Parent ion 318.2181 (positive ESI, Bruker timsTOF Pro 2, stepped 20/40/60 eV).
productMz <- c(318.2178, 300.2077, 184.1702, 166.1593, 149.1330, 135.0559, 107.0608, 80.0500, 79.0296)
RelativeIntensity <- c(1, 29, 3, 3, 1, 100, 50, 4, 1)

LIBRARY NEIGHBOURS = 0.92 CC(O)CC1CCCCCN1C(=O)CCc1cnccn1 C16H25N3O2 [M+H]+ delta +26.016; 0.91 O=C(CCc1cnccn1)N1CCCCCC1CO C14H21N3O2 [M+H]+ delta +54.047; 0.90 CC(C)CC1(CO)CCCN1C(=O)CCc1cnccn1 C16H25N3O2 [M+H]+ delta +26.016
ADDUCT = [M+H]+
CANDIDATE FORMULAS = C18H27N3O2 (+1.6 ppm), C8H25F2N9O2 (+2.8 ppm), C17H32ClNO2 (-4.2 ppm), C13H28ClN7 (+4.3 ppm), C13H27F4N3O (+5.7 ppm); 12 CHNOPSFCl formulas within 10 ppm
FORMULA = C18H27N3O2
FRAGMENTS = 300.2077 C18H26N3O+, 166.1593 C11H20N+, 135.0559 C7H7N2O+, 107.0608 C6H7N2+, 80.0500 C5H6N+
SMILES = CC1(O)CCCCC1C1CCCN1C(=O)CCc1ccncn1
NAME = 1-[2-(2-hydroxy-2-methylcyclohexyl)pyrrolidin-1-yl]-3-(pyrimidin-4-yl)propan-1-one
